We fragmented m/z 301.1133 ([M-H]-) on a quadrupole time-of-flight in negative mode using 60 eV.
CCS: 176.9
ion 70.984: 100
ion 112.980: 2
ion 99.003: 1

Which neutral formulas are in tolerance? C15H24ClO2P (+1.1 ppm), C15H18N4OS (+1.5 ppm), C14H20ClFN2O2 (+2.8 ppm), C9H21Cl2FN6 (+5.6 ppm), C14H22O5S (+5.9 ppm); 40 CHNOPSFCl formulas within 10 ppm. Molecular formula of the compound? C15H18N4OS. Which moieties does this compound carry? urea, benzene ring, pyrrolidine. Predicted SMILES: Cc1ccc(C)c(C2CCCN2C(=O)Nc2cnns2)c1.
